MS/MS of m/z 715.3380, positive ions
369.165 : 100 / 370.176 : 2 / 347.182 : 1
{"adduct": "[2M+Na]+", "formula": "C16H22N6O3", "instrument": "Bruker timsTOF Pro 2", "collision_energy": "20 eV", "ccs": "263.1"}
